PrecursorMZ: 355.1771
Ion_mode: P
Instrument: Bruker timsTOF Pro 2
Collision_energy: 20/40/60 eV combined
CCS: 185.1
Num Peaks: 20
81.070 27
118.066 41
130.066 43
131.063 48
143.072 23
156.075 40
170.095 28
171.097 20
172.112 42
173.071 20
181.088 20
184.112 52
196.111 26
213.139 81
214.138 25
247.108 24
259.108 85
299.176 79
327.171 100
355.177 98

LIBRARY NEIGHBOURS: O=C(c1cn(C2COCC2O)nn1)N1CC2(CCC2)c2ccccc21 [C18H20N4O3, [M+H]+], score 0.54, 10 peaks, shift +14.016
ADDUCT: [M+H]+
FORMULA: C19H22N4O3
FRAGMENTS: 184.112 C13H14N+, 172.112 C12H14N+, 170.095 C12H12N+, 130.066 C9H8N+, 118.066 C8H8N+, 81.070 C6H9+
SMILES: O=C(c1cn(C2COCC2O)nn1)N1CC2(CCCC2)c2ccccc21
NAME: (3S,4R)-4-[4-({1',2'-dihydrospiro[cyclopentane-1,3'-indol]-1'-yl}carbonyl)-1H-1,2,3-triazol-1-yl]oxolan-3-ol
